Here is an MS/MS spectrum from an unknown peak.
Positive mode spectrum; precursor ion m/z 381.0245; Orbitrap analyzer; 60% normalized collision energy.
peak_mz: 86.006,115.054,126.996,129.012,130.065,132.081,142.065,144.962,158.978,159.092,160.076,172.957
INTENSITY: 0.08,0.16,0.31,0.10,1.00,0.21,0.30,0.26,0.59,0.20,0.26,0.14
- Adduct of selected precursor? [M+H]+
- What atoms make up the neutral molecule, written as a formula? C15H13ClN4O2S2
- Structural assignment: NCCc1cn(S(=O)(=O)c2c(Cl)nc3sccn23)c2ccccc12
